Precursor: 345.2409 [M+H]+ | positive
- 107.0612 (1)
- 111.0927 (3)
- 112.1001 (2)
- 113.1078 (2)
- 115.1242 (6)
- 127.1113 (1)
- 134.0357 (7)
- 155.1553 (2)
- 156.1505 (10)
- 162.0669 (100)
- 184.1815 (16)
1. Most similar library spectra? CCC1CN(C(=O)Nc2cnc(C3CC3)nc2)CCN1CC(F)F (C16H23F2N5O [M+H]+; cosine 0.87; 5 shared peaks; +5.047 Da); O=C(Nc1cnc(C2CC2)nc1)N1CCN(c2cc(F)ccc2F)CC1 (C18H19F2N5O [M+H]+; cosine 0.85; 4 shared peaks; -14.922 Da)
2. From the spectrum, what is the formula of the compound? C18H28N6O
3. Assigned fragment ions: 184.1815 C10H22N3+, 162.0669 C8H8N3O+, 156.1505 C8H18N3+, 134.0357 C6H4N3O+, 115.1242 C6H15N2+
4. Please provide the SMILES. CCN1CCN(C2CCN(C(=O)Nc3cnc(C4CC4)nc3)C2)CC1
5. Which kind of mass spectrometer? Bruker timsTOF Pro 2
6. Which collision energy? 40 eV
7. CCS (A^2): 185.7
